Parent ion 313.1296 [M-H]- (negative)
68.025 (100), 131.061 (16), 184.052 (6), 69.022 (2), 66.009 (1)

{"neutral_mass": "314.1379", "candidate_formulas": "C15H22O7 (+1.0 ppm), C16H18N4O3 (-3.2 ppm), C13H28Cl2N2S (+5.9 ppm); 42 CHNOPSFCl formulas within 10 ppm", "formula": "C16H18N4O3", "smiles": "CC1(C(=O)O)CCN(C(=O)c2ccccc2Cn2cncn2)C1", "instrument": "Bruker timsTOF Pro 2", "collision_energy": "40 eV", "ccs": "171.7"}
